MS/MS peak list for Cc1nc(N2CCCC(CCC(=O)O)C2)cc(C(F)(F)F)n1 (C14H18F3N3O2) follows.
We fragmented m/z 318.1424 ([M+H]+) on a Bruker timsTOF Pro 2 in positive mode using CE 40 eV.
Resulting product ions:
81.069   7 (C6H9+), 95.086   10 (C7H11+), 96.082   9 (C6H10N+), 137.032   6, 178.059   21 (C6H7F3N3+), 190.059   26 (C7H7F3N3+), 256.106   40 (C12H13F3N3+), 318.143   100 (C14H19F3N3O2+)
CCS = 168.8
